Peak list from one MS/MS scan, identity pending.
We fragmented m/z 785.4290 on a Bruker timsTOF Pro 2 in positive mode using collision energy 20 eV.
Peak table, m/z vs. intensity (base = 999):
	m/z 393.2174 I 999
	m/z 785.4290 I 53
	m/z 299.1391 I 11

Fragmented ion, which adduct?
[2M+H]+
From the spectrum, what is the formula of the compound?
C24H28N2O3
Compound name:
N-(2-methyl-5-{1-oxa-4-azaspiro[5.5]undecane-4-carbonyl}phenyl)benzamide
Annotation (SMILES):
Cc1ccc(C(=O)N2CCOC3(CCCCC3)C2)cc1NC(=O)c1ccccc1
